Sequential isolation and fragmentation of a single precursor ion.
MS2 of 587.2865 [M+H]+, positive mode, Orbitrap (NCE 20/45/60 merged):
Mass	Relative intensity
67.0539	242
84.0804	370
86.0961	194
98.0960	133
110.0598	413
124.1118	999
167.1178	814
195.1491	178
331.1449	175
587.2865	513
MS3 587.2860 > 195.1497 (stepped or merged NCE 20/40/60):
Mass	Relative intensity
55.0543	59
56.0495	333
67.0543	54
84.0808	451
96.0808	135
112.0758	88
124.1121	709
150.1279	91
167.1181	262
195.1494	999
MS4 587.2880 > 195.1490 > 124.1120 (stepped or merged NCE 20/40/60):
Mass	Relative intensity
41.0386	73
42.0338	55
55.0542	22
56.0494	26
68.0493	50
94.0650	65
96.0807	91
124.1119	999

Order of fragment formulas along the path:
C33H39N4O6+ -(C22H20N2O5)-> C11H19N2O+ -(C3H5NO)-> C8H14N+
{"formula": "C33H38N4O6", "class": "Alkaloids and derivatives > Camptothecins", "name": "irinotecan", "smiles": "CCc1c2c(nc3ccc(OC(=O)N4CCC(N5CCCCC5)CC4)cc13)-c1cc3c(c(=O)n1C2)COC(=O)C3(O)CC"}
